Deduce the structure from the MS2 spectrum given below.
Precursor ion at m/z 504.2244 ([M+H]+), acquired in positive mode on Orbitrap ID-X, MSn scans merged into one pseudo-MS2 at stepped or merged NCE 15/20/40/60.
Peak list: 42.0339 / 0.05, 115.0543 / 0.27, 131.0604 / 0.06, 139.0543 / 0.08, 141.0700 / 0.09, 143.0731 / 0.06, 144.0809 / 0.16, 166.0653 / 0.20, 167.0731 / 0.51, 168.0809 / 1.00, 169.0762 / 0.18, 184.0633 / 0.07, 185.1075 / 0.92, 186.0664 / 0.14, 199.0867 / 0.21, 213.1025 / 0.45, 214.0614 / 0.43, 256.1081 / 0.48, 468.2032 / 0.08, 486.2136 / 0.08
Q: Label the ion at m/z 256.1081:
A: C14H14N3O2+
Q: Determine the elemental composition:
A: C27H29N5O5
Q: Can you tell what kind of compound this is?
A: Organoheterocyclic compounds > Diazanaphthalenes > Benzodiazines
Q: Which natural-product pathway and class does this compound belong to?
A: Alkaloids > Anthranilic acid alkaloids > Quinazoline alkaloids
Q: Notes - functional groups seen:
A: lactam; alcohol; secondary amine; benzene ring; pyrimidine
Q: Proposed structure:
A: CC(C)C1(O)NC(=O)C(CC2(O)c3ccccc3N3C(=O)C(C)(C)NC32)n2c1nc1ccccc1c2=O
Q: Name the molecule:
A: Scequinadoline I
